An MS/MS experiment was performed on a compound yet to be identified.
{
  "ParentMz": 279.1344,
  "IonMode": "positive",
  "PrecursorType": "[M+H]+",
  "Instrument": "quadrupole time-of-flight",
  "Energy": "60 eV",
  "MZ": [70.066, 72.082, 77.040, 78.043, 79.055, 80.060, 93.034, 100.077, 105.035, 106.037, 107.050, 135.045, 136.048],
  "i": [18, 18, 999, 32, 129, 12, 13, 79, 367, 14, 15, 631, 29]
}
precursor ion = C14H19N2O4+
formula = C14H18N2O4
groups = amide, tertiary amine, benzene ring, morpholine
smiles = CN1CCOC(C(=O)NCc2cccc3c2OCO3)C1
